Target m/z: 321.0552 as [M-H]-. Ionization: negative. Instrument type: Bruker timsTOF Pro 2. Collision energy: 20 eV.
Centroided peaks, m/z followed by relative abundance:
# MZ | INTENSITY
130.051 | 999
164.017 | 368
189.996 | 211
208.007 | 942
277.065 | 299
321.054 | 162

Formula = C14H14N2O5S
Smiles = C1OCCN(C(=O)Cc2coc(-c3cccs3)n2)C1C(=O)O
